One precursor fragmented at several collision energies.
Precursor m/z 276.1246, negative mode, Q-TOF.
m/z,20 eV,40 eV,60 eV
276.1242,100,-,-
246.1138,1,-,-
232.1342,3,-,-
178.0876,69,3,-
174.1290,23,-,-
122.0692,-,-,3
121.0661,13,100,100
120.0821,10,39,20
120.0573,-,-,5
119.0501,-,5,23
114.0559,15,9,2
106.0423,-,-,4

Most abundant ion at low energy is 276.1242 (C15H18NO4-); at high energy it is 121.0661 (C8H9O-).
Q: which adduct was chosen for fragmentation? [M-H]-. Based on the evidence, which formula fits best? C15H19NO4. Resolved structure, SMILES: Cc1ccc(OCC(=O)N2CCC(C(=O)O)C2)cc1C.
